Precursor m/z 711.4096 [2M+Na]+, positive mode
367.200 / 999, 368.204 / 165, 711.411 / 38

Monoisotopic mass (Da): 344.2100
Neutral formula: C20H28N2O3
What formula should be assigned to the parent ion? C40H56N4NaO6+
Which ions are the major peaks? 367.200 C20H28N2NaO3+
DBE: 8
Instrument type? Bruker timsTOF Pro 2
CE: stepped 20/40/60 eV
Collision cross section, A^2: 264.7
